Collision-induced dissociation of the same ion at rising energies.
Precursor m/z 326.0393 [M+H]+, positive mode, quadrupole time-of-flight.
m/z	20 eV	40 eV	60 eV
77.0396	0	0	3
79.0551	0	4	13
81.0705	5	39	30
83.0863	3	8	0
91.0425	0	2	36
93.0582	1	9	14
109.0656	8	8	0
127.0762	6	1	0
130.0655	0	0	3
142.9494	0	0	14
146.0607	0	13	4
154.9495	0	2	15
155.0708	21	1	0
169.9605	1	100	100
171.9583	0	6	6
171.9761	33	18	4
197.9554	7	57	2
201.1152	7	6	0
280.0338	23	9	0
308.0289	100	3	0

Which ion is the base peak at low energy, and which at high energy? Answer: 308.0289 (C14H15BrNO2+) and 169.9605 (C6H5BrN+), respectively.
Formula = C14H16BrNO3
Smiles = O=C(O)C1CCCCC1C(=O)Nc1ccc(Br)cc1
